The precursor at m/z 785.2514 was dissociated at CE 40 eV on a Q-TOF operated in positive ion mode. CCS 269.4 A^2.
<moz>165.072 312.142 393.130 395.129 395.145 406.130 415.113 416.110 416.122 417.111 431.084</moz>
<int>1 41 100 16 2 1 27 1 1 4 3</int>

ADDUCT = [2M+H]+
FORMULA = C19H24N2O3S2
PRECURSOR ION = C38H49N4O6S4+
SMILES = NS(=O)(=O)Cc1ccc(CNC(=O)c2cc3c(s2)CCCCCC3)cc1
NAME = N-{[4-(sulfamoylmethyl)phenyl]methyl}-4H,5H,6H,7H,8H,9H-cycloocta[b]thiophene-2-carboxamide
